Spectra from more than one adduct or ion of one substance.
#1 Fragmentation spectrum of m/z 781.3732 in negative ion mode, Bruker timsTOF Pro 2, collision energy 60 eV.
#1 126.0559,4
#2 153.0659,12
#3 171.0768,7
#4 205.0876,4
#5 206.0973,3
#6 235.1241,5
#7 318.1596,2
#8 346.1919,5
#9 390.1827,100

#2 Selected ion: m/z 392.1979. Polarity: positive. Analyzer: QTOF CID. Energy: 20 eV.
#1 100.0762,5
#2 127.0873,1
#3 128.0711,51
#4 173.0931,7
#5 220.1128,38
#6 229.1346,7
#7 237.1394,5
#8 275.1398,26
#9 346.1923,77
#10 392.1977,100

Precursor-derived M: 391.1902 from 781.3732 as [2M-H]-; 391.1906 from 392.1979 as [M+H]+.
formula	C23H25N3O3
fragments	from the [2M-H]- precursor, 390.1827 C23H24N3O3-, 346.1919 C22H24N3O-, 235.1241 C16H15N2-, 171.0768 C7H11N2O3-, 153.0659 C7H9N2O2-
smiles	O=C(CN1CCCC1C(=O)O)NCC(c1ccccc1)c1c[nH]c2ccccc12
name	(2R)-1-({[2-(1H-indol-3-yl)-2-phenylethyl]carbamoyl}methyl)pyrrolidine-2-carboxylic acid
